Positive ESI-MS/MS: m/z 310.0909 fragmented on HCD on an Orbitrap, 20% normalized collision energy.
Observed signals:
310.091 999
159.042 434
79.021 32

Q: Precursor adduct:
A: [M+H]+
Q: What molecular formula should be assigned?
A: C13H10F3N5O
Q: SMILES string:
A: Cn1nnc2c(=O)n(Cc3ccc(C(F)(F)F)cc3)cnc21
